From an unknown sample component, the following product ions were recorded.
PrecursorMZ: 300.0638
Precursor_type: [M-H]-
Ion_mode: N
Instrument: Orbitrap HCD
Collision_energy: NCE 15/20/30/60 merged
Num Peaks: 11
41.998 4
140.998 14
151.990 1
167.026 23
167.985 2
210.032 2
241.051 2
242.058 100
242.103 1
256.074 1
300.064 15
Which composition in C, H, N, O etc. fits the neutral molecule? C13H16ClNO5
Candidate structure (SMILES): COC(C)(C)C(=O)Nc1ccc(OCC(=O)O)c(Cl)c1
Chemical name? 2-[2-chloro-4-(2-methoxy-2-methylpropanamido)phenoxy]acetic acid
